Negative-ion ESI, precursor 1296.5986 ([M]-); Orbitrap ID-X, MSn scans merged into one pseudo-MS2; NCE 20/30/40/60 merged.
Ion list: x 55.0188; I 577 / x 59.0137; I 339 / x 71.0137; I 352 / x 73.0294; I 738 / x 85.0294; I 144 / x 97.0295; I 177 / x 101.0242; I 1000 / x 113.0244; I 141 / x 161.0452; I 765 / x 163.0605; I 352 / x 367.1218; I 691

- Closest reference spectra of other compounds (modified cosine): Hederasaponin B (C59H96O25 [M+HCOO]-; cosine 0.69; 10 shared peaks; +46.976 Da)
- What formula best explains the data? C60H96O30
- Looking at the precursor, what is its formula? C60H96O30-
- Major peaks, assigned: 163.0605 C6H11O5-, 161.0452 C6H9O5-, 101.0242 C4H5O3-, 97.0295 C5H5O2-, 73.0294 C3H5O2-, 71.0137 C3H3O2-, 59.0137 C2H3O2-, 55.0188 C3H3O-
- Substructure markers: 113.0244 = hexuronic-acid or hexose ring fragment, 59.0137 = acetate or sugar cross-ring ion
- SMILES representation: CC1(C(=O)O)C(OC2OC(CO)C(O)C(O)C2O)C(O)CC2(C)C1CCC1(C)C2CC=C2C3CC(C)(C)CCC3(C(=O)OC3OC(COC4OC(CO)C(OC5OC(C)C(O)C(O)C5O)C(O)C4O)C(O)C(O)C3OC3OC(CO)C(O)C(O)C3O)CCC21C
